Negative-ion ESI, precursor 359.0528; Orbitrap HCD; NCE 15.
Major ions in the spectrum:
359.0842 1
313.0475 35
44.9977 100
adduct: [M+HCOO]-
candidate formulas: C16H14N2OS2 (-0.5 ppm), C11H17F2O4PS (-2.3 ppm), C7H11F5N2O6 (+2.8 ppm), C8H8ClFN10O (-2.9 ppm); 41 CHNOPSFCl formulas within 5 ppm
formula: C16H14N2OS2
fragments: 313.0475 C16H13N2OS2-
smiles: C(NC(=O)Cc1ccsc1)c1ccnc(-c2cccs2)c1
